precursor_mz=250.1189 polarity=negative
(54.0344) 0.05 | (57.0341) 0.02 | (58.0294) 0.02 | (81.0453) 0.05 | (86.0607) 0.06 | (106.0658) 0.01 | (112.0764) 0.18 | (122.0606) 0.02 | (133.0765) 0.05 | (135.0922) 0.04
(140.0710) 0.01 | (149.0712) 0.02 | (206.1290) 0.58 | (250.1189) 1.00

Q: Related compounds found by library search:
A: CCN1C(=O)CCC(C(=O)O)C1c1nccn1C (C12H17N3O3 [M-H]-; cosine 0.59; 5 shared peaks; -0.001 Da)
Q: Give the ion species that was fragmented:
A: [M-H]-
Q: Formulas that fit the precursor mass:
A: C7H18ClN7O (+0.2 ppm), C10H19F2N3S (-2.4 ppm), C12H17N3O3 (-3.2 ppm), C12H20ClF2N (+3.8 ppm)
Q: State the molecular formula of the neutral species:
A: C12H17N3O3
Q: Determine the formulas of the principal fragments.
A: 206.1290 C11H16N3O-; 135.0922 C8H11N2-; 133.0765 C8H9N2-; 112.0764 C6H10NO-; 86.0607 C4H8NO-; 81.0453 C4H5N2-; 54.0344 C3H4N-
Q: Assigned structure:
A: C(C)N1C(=O)CCC(C(=O)O)C1c1cnn(C)c1
Q: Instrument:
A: Orbitrap ID-X, MSn scans merged into one pseudo-MS2
Q: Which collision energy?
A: NCE 20/30/40/60 merged
